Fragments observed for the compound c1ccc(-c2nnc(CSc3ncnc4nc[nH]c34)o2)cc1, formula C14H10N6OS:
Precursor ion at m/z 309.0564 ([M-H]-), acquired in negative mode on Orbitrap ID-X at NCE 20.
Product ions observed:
intense [> 30 %]: 189.011 / 309.055 [C14H9N6OS-] | moderate [5–30 %]: 150.000 [C5H2N4S-] / 151.008 [C5H3N4S-] | faint [≤ 5 %]: 126.011 / 176.015
